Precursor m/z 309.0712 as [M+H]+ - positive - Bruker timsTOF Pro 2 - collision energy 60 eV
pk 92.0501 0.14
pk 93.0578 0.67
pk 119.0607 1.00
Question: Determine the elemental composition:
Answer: C14H13FN2O3S
Question: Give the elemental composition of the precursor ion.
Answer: C14H14FN2O3S+
Question: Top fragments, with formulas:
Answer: 119.0607 C7H7N2+; 93.0578 C6H7N+
Question: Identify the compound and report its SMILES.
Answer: COc1cc(S(=O)(=O)N2CCc3cnccc32)ccc1F
